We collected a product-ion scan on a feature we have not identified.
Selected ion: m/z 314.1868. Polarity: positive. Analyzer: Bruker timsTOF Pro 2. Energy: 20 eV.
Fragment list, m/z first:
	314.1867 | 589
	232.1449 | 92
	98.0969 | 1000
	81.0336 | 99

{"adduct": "[M+H]+", "formula": "C18H23N3O2", "smiles": "CC1CCN(CC(=O)N(Cc2cccnc2)Cc2ccco2)C1"}
